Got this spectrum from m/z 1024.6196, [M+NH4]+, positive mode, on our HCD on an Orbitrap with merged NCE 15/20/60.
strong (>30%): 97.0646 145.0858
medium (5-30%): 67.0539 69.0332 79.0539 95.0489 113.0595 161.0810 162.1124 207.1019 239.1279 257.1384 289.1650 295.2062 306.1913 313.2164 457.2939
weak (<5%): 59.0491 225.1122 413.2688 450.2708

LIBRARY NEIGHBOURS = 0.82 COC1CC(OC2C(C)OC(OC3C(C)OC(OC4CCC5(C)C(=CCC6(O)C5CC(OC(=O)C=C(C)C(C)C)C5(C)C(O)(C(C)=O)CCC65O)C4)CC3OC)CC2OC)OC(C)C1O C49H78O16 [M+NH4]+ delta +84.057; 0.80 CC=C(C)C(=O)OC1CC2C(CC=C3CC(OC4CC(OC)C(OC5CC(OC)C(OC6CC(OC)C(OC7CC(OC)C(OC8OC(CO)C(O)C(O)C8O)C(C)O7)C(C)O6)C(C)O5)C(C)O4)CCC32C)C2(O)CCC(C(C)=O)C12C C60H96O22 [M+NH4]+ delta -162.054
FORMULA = C54H86O17
FRAGMENTS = 145.0858 C7H13O3+; 97.0646 C6H9O+; 95.0489 C6H7O+
RDBE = 12
NP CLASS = Terpenoids > Steroids
SMILES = CC=C(C)C(=O)OC1CC2C(CC=C3CC(OC4CC(OC)C(OC5CC(OC)C(OC6CC(OC)C(OC7CC(OC)C(O)C(C)O7)C(C)O6)C(C)O5)C(C)O4)CCC32C)C2(O)CCC(C(C)=O)C12C
REPORTED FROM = Hoodia gordonii
